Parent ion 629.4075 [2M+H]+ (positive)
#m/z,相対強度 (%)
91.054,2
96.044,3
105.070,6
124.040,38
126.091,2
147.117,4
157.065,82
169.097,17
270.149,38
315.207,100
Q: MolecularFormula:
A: C19H26N2O2
Q: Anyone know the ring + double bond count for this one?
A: 8
Q: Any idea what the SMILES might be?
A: CCCC(C)(NC(=O)c1ccc(CN(C)C)o1)c1ccccc1
Q: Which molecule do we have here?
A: 5-[(dimethylamino)methyl]-N-(2-phenylpentan-2-yl)furan-2-carboxamide
Q: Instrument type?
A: Bruker timsTOF Pro 2
Q: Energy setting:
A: 20/40/60 eV combined
Q: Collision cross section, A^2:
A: 246.0
